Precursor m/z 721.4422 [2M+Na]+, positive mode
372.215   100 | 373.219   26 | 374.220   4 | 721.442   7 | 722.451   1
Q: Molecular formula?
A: C20H31NO4
Q: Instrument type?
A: Bruker timsTOF Pro 2
Q: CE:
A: stepped 20/40/60 eV
Q: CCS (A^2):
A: 284.6
